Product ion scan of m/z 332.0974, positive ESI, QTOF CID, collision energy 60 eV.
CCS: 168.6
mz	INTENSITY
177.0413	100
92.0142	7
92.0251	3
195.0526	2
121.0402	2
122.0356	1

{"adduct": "[M+H]+", "neutral_mass": "331.0892", "formula": "C12H12F3N5O3", "precursor_ion": "C12H13F3N5O3+", "smiles": "Cn1cnc2c(C(=O)N3CCOCC3C(F)(F)F)n[nH]c2c1=O"}
